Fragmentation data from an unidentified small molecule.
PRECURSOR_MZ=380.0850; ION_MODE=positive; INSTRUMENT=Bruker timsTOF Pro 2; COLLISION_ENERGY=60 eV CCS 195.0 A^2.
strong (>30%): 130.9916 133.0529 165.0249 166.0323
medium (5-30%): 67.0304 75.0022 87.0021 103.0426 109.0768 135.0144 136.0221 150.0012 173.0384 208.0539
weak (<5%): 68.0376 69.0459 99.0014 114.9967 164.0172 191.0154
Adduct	[M+H]+
Fragments	208.0539 C9H10N3OS+, 130.9916 C3H3N2O2S+, 109.0768 C6H9N2+
Formula	C15H17N5O3S2
Groups	methoxy, sulfonamide, benzene ring, imidazole
Smiles	COc1cccc(-c2nsc(NS(=O)(=O)c3cn(C(C)C)cn3)n2)c1
